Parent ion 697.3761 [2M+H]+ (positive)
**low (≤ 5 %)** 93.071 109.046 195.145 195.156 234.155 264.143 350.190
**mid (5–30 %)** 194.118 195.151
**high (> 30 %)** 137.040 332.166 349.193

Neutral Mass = 348.1849
Formula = C19H25FN2O3
Fragments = 332.166 C19H23FNO3+; 137.040 C8H6FO+
Smiles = Cc1cc(F)cc(C(=O)N2CCC(CC3OCCC3C(N)=O)CC2)c1
Instrument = Bruker timsTOF Pro 2
Collision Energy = 60 eV
Ccs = 257.5
